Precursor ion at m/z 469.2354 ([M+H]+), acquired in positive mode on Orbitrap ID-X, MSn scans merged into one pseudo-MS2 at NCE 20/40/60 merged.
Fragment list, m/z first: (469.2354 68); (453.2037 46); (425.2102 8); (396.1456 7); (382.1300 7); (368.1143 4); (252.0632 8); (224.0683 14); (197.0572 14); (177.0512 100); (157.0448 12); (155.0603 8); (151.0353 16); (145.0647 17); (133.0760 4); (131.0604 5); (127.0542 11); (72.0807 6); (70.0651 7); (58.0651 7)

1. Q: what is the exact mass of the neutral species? 468.2274
2. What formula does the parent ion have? C27H29N6O2+
3. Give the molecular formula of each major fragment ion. 453.2037 C26H25N6O2+; 425.2102 C25H25N6O+; 155.0603 C10H7N2+
4. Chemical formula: C27H28N6O2
5. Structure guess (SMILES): COc1ccc(-c2nc3ccc(-c4nc5ccc(N6CCN(C)CC6)cc5[nH]4)cc3[nH]2)cc1OC
